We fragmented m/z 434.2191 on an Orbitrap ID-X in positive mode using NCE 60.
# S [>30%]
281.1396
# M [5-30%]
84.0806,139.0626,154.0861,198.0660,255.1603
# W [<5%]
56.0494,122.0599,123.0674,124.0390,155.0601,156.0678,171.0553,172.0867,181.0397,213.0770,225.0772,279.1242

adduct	[M+H]+
neutral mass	433.2114
candidate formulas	C24H27N5O3 (+1.0 ppm), C22H32N3O4P (-2.8 ppm), C23H31NO7 (+4.1 ppm); 55 CHNOPSFCl formulas within 5 ppm
formula	C24H27N5O3
smiles	COc1ccc(NC(=O)Nc2cccc(-c3ccc(N4CCCCC4)nn3)c2)c(OC)c1
name	3-(2,4-DIMETHOXYPHENYL)-1-{3-[6-(PIPERIDIN-1-YL)PYRIDAZIN-3-YL]PHENYL}UREA
